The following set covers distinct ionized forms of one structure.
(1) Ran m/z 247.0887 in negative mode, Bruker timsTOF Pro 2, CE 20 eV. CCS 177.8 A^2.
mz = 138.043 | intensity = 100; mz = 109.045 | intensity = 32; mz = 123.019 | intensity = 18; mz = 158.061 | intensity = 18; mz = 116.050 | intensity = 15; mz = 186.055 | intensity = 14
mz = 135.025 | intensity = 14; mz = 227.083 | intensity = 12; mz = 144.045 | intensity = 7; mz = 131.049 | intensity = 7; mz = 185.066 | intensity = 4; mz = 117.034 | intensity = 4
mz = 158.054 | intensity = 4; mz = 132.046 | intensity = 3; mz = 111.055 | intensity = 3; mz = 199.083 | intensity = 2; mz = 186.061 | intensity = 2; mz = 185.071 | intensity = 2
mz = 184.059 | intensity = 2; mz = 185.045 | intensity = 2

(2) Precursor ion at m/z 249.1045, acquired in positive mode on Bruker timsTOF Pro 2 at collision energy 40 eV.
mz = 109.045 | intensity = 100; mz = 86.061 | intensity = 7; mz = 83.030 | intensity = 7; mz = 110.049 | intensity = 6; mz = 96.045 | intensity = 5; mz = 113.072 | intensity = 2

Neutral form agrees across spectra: 248.0960 from 247.0887 as [M-H]-, 248.0972 from 249.1045 as [M+H]+.
Give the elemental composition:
C13H13FN2O2
Product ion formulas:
from the [M-H]- precursor, 138.043 C6H6N2O2-, 135.025 C8H4FO-, 123.019 C5H3N2O2-, 116.050 C8H6N-, 109.045 C7H6F-
Assigned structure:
Cc1noc(C)c1NC(=O)Cc1ccccc1F
Identity:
N-(3,5-dimethyl-1,2-oxazol-4-yl)-2-(2-fluorophenyl)acetamide
